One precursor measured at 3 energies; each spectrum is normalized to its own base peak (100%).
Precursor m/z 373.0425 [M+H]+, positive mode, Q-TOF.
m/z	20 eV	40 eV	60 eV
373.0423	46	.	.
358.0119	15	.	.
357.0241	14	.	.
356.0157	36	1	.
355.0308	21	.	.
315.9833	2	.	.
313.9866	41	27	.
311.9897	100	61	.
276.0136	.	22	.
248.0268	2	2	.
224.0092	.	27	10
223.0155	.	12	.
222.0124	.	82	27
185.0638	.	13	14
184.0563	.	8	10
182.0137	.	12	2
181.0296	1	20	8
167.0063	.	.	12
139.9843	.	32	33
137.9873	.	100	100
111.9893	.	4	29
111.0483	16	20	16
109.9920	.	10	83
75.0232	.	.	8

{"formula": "C15H14ClFN2O4S", "smiles": "Fc1ccc(NS(=O)(=O)c2cc(C(=O)NCCO)ccc2Cl)cc1"}
